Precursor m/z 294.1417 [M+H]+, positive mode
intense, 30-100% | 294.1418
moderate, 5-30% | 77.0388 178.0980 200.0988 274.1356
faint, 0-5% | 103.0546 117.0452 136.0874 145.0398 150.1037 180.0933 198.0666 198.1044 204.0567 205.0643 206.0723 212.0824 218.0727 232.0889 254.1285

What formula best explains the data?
C15H17F2N3O
Q: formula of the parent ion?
C15H18F2N3O+
Assign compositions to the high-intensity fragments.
274.1356 C15H17FN3O+; 218.0727 C11H9FN3O+; 200.0988 C9H12F2N3+; 178.0980 C9H12N3O+; 77.0388 C6H5+
Functional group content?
benzene ring
Proposed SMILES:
CC1(C)CCc2nnc(C(F)(F)Oc3ccccc3)n2C1
What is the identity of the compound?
3-[difluoro(phenoxy)methyl]-6,6-dimethyl-5H,6H,7H,8H-[1,2,4]triazolo[4,3-a]pyridine
Which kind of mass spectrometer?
Bruker timsTOF Pro 2
Energy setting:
20/40/60 eV combined
CCS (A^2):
165.9
